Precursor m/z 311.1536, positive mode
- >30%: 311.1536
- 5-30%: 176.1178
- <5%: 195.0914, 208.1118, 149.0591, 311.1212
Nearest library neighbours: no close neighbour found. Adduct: [M+H]+. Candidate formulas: C14H19F5N2 (-1.7 ppm), C12H24FN2O4P (+1.8 ppm), C22H18N2 (-2.2 ppm), C11H20F2N4O4 (+3.4 ppm), C9H17F3N8O (-4.6 ppm); 14 CHNOPSFCl formulas within 5 ppm. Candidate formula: C22H18N2. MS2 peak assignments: 208.1118 C15H14N+, 195.0914 C13H11N2+. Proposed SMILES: c1ccc(C2=NN(c3ccccc3)C3c4ccccc4CC23)cc1. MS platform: Orbitrap ID-X. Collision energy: 20% (normalized).
